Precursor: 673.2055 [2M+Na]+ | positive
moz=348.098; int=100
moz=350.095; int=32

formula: C16H20ClNO4
instrument: Bruker timsTOF Pro 2
collision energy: 20 eV
ccs: 266.3
